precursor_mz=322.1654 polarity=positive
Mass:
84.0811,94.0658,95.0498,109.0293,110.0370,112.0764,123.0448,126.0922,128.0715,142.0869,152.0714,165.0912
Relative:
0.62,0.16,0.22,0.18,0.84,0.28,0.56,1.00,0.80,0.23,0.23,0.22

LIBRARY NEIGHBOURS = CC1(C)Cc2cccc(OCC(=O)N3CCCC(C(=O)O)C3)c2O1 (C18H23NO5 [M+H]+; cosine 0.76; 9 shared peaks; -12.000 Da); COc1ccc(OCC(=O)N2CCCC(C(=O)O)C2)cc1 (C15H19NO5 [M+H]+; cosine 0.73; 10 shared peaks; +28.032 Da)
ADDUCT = [M+H]+
CANDIDATE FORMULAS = C17H23NO5 (+1.6 ppm), C8H22F3N7OS (+7.0 ppm), C21H23NS (+9.3 ppm); 28 CHNOPSFCl formulas within 10 ppm
FORMULA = C17H23NO5
PRECURSOR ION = C17H24NO5+
FRAGMENTS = 152.0714 C8H10NO2+, 142.0869 C7H12NO2+, 128.0715 C6H10NO2+, 126.0922 C7H12NO+, 123.0448 C7H7O2+, 112.0764 C6H10NO+, 110.0370 C6H6O2+, 84.0811 C5H10N+
RDBE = 7
GROUPS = carboxylic acid, amide, benzene ring, piperidine
SMILES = CCCOc1ccc(OCC(=O)N2CCCC(C(=O)O)C2)cc1
INSTRUMENT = Bruker timsTOF Pro 2
COLLISION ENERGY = 40 eV
CCS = 183.2
